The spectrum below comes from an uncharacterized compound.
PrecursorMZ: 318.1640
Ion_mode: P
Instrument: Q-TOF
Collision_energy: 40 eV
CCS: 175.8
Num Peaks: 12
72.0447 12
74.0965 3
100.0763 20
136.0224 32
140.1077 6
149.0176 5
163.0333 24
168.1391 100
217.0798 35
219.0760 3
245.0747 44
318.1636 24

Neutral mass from [M+H]+: 318.1640 - 1.0073 = 317.1567 Da.
Entry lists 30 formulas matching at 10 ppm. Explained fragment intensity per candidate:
C17H23N3OS +1.7 ppm, 99%
C16H25ClFNO2 +3.0 ppm, 88%
C15H25FNO3P +3.5 ppm, 88%
In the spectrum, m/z 136.0224 is attributed to C7H6NS+ from C17H23N3OS, which C16H25ClFNO2 cannot reproduce.
Fragment-based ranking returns C17H23N3OS; error = +1.7 ppm, RDBE = 8.
So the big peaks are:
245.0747 C13H13N2OS+, loss of diethylamine (C4H11N)
217.0798 C12H13N2S+, loss of C5H11NO
168.1391 C10H18NO+, loss of C7H6N2S
163.0333 C8H7N2S+, loss of C9H17NO
136.0224 C7H6NS+, loss of C10H18N2O
100.0763 C5H10NO+, loss of C12H14N2S
72.0447 C3H6NO+, loss of C14H18N2S
Likely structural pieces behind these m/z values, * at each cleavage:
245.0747 *C(=O)C1CCN(c2snc3ccccc23)CC1
217.0798 *C1CCN(c2snc3ccccc23)CC1
168.1391 *CCC(CC*)C(=O)N(CC)CC
136.0224 *c1snc2ccccc12
Everything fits CCN(CC)C(=O)C1CCN(c2snc3ccccc23)CC1, a C17H23N3OS molecule.
